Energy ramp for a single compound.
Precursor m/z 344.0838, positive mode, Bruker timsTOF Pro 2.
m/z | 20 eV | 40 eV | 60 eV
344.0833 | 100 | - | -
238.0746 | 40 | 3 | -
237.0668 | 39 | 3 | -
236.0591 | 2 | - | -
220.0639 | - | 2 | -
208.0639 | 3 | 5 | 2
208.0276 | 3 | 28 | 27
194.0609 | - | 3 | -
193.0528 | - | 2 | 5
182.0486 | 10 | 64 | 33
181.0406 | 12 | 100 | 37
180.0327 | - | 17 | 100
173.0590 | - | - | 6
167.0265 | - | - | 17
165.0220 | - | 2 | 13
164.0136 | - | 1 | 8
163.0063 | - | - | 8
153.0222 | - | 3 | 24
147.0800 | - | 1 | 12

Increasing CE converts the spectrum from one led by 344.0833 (C14H19ClN3O3S+) to one led by 180.0327 (C8H7ClN3+).
Adduct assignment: [M+H]+. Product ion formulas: 238.0746 C11H13ClN3O+, 208.0276 C9H7ClN3O+, 182.0486 C8H9ClN3+, 180.0327 C8H7ClN3+, 165.0220 C8H6ClN2+, 153.0222 C7H6ClN2+. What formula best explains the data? C14H18ClN3O3S. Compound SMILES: Cn1c(NC(=O)C(C)S(=O)(=O)C(C)C)nc2cc(Cl)ccc21.
